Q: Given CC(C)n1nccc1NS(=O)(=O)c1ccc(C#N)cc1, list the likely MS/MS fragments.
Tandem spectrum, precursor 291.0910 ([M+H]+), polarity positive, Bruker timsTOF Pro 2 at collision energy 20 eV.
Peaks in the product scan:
83.0482 [6], 183.0672 [8], 231.0339 [8] [C10H7N4OS+], 249.0443 [100] [C10H9N4O2S+], 251.0414 [7], 291.0914 [3] [C13H15N4O2S+]
CCS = 169.2
